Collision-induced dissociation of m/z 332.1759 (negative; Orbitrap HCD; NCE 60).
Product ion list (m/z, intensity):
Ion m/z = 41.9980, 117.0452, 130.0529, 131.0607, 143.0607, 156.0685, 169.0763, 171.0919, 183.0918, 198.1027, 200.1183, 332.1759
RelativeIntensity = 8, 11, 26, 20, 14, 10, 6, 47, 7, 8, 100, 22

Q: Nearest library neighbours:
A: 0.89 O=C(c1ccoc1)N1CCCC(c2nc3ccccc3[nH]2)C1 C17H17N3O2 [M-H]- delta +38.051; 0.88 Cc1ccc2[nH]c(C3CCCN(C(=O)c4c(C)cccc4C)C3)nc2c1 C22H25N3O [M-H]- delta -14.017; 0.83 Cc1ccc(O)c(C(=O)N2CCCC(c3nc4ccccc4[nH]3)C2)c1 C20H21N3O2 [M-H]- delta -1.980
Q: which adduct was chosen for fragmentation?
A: [M-H]-
Q: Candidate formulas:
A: C13H27N5O3S (-0.9 ppm), C11H21F2N9O (-1.6 ppm), C14H20FN9 (+1.8 ppm), C21H23N3O (-2.8 ppm), C15H28ClF4N (-4.4 ppm); 11 CHNOPSFCl formulas within 5 ppm
Q: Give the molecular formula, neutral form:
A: C21H23N3O
Q: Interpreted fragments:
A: 200.1183 C12H14N3-; 171.0919 C11H11N2-; 130.0529 C8H6N2-
Q: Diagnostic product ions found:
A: 41.9980 = cyanate
Q: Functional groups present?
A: amide, benzene ring, piperidine, imidazole
Q: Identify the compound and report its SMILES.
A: Cc1ccc(C(=O)N2CCCC(c3nc4ccccc4[nH]3)C2)cc1C
